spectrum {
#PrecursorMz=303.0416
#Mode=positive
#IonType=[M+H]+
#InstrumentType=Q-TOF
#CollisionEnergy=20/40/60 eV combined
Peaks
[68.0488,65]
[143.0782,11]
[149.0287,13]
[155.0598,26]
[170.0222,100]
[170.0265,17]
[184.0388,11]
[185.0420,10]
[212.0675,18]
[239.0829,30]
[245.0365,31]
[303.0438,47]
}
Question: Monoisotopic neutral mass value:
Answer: 302.0337
Question: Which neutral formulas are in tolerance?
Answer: C12H9F3N2O2S (+2.1 ppm), C17H12ClFS (+3.6 ppm), C9H16ClO7P (+7.0 ppm); 69 CHNOPSFCl formulas within 10 ppm
Question: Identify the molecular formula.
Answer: C12H9F3N2O2S
Question: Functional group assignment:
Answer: nitrile, sulfonamide, benzene ring, trifluoromethyl, alkyne
Question: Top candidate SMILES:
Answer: C#CCN(C)S(=O)(=O)c1ccc(C(F)(F)F)cc1C#N
Question: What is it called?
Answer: 2-cyano-N-methyl-N-(prop-2-yn-1-yl)-4-(trifluoromethyl)benzene-1-sulfonamide
